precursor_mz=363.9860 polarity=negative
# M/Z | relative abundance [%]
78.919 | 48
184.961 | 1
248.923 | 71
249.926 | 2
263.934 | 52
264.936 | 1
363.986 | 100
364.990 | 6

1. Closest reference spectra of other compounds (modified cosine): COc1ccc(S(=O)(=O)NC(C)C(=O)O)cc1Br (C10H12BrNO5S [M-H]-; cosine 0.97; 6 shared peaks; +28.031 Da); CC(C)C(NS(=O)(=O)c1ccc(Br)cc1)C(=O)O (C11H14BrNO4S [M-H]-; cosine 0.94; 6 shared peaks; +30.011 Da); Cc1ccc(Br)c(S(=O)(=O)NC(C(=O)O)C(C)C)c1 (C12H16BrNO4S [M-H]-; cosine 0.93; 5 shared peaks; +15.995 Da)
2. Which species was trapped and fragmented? [M-H]-
3. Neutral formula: C12H16BrNO5S
4. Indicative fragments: 78.919 = bromide
5. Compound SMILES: COc1cc(Br)cc(S(=O)(=O)NC(C(=O)O)C(C)C)c1
6. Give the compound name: (2S)-2-(3-bromo-5-methoxybenzenesulfonamido)-3-methylbutanoic acid
7. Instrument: Bruker timsTOF Pro 2
8. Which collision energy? stepped 20/40/60 eV
9. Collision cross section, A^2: 167.8
